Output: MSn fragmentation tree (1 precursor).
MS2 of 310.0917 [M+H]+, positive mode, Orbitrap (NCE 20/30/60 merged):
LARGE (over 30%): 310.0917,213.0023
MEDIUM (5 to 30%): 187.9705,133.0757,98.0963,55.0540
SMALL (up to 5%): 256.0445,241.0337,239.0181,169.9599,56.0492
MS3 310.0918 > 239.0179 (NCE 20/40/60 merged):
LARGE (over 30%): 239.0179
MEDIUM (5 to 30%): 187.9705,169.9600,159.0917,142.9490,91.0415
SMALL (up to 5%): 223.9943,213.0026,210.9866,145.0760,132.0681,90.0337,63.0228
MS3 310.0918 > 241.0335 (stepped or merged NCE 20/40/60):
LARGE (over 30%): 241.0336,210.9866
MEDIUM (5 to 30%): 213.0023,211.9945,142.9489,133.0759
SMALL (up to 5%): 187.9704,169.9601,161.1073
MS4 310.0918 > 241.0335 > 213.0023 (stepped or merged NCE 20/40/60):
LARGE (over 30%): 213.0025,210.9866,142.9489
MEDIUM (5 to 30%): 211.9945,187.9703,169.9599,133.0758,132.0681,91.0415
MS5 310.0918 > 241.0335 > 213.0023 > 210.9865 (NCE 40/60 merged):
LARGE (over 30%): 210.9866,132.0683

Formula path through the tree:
C14H21BrN3+ -(C4H9N)-> C10H12BrN2+
C14H21BrN3+ -(C4H7N)-> C10H14BrN2+ -(C2H4)-> C8H10BrN2+ -(H2)-> C8H8BrN2+
formula	C14H20BrN3
smiles	Cc1nc(N2CCN(CC3CC3)CC2)ccc1Br
